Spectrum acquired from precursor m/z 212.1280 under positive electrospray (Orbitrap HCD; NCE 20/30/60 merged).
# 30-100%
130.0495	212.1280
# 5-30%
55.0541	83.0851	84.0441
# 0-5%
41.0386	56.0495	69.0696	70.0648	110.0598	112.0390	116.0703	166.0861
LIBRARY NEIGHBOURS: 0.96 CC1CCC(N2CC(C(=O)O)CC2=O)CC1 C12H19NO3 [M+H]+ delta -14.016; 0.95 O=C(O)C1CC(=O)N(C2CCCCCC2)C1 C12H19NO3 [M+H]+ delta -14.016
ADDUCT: [M+H]+
FORMULA: C11H17NO3
PRECURSOR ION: C11H18NO3+
FRAGMENTS: 130.0495 C5H8NO3+; 116.0703 C5H10NO2+; 84.0441 C4H6NO+; 83.0851 C6H11+; 55.0541 C4H7+
DIAGNOSTIC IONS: 70.0648 = pyrrolinium (proline/pyrrolidine immonium)
RDBE: 4
SMILES: O=C(O)C1CC(=O)N(C2CCCCC2)C1
NAME: 1-cyclohexyl-5-oxopyrrolidine-3-carboxylic acid
